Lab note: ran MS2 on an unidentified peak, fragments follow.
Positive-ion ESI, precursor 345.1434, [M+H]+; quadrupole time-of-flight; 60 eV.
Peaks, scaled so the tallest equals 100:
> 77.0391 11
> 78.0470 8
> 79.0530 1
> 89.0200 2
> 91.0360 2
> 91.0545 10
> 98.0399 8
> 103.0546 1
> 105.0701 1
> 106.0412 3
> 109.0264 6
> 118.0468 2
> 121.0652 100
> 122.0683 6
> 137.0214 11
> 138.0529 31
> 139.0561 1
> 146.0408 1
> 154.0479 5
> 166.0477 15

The [M+H]+ assignment implies a neutral mass of 345.1434 - 1.0073 = 344.1361 Da.
Formula: C16H19F3N2O3, +3.9 ppm, RDBE 7 (one of 71 candidates at 10 ppm).
Identify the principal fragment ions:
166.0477 C6H7F3NO+, loss of C10H13NO2
138.0529 C5H7F3N+, loss of C11H13NO3
137.0214 C5H4F3O+, loss of C11H16N2O2
121.0652 C8H9O+, loss of C8H11F3N2O2; methoxybenzyl
77.0391 C6H5+, loss of C10H15F3N2O3; phenyl
So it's COc1ccc(CCC(=O)N2CC(C(N)=O)C(C(F)(F)F)C2)cc1, which fits C16H19F3N2O3.
